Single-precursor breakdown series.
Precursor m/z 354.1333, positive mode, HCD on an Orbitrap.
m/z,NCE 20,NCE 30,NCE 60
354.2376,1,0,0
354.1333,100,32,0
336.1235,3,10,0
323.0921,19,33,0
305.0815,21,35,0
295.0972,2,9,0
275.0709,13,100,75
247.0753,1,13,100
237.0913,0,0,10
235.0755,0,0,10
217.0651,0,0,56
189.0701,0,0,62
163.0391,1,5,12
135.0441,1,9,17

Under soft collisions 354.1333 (C20H20NO5+) leads; under hard collisions 247.0753 (C17H11O2+) leads.
{"adduct": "[M+H]+", "fragments": "323.0921 C19H15O5+; 305.0815 C19H13O4+; 275.0709 C18H11O3+; 247.0753 C17H11O2+; 237.0913 C16H13O2+; 217.0651 C16H9O+; 163.0391 C9H7O3+; 135.0441 C8H7O2+", "formula": "C20H19NO5", "smiles": "CN1Cc2c(ccc3c2OCO3)C2C(O)Cc3cc4c(cc3C21)OCO4", "name": "Chelidonine", "reported_from": "Chelidonium majus, Stylophorum diphyllum, Sarcocapnos saetabensis, among others"}
